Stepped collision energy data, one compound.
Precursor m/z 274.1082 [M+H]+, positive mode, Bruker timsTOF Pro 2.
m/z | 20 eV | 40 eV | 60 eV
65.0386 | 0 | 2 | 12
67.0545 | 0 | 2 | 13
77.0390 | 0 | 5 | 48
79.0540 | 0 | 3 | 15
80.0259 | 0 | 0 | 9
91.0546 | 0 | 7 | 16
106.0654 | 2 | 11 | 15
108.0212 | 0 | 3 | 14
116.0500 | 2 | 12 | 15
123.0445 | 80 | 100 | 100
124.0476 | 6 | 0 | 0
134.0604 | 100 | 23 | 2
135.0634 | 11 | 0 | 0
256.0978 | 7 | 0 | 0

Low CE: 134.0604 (C8H8NO+) most intense. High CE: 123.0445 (C7H7O2+) most intense.
1. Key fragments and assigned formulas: 134.0604 C8H8NO+; 123.0445 C7H7O2+; 116.0500 C8H6N+; 108.0212 C6H4O2+; 106.0654 C7H8N+; 91.0546 C7H7+; 79.0540 C6H7+; 77.0390 C6H5+
2. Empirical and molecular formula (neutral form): C15H15NO4
3. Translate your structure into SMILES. o1c(CC)ccc1C(=O)N(C)c1ccccc1C(=O)O
4. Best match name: 2-(N-methyl-5-ethylfuran-2-amido)benzoic acid
